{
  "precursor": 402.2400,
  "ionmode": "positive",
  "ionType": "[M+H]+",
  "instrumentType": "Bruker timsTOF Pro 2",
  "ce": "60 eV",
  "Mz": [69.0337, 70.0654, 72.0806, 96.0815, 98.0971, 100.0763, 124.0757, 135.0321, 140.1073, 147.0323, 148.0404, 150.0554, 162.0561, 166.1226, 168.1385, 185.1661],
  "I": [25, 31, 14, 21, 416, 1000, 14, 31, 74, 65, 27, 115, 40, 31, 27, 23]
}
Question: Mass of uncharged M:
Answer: 401.2315
Question: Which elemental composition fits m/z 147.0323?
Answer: C8H5NO2+
Question: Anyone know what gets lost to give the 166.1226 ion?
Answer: C12H16N2O3
Question: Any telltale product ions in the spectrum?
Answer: 100.0763 = methylene-morpholinium
Question: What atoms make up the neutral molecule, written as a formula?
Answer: C22H31N3O4
Question: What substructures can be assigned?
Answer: amide; methoxy; tertiary amine; nitrile; benzene ring; piperidine; morpholine
Question: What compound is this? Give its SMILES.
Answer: COc1cc(C#N)ccc1OCCCC(=O)N1CCCC(CN2CCOCC2)C1
